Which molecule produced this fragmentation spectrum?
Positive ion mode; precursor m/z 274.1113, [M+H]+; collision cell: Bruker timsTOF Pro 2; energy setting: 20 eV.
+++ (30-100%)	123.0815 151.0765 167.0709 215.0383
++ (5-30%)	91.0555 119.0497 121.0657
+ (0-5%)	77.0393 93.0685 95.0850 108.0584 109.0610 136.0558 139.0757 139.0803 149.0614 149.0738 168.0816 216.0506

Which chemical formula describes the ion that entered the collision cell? C12H20NO4S+. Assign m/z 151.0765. C9H11O2+. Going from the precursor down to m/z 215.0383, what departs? C3H9N. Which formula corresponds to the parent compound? C12H19NO4S. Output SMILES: COc1cc(C)c(OC)cc1S(=O)(=O)NC(C)C.
